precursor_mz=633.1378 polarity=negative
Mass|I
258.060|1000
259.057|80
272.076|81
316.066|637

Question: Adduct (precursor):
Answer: [2M-H]-
Question: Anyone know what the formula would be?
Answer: C16H15NO4S
Question: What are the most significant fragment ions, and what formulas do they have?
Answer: 316.066 C16H14NO4S-; 272.076 C15H14NO2S-; 258.060 C14H12NO2S-
Question: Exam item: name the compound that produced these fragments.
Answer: rac-2-{3-[(1R,2R)-2-(thiophen-3-yl)cyclopropaneamido]phenoxy}acetic acid
Question: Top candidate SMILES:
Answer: O=C(O)COc1cccc(NC(=O)C2CC2c2ccsc2)c1
Question: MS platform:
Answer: Bruker timsTOF Pro 2
Question: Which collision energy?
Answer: 40 eV
Question: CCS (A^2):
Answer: 238.1
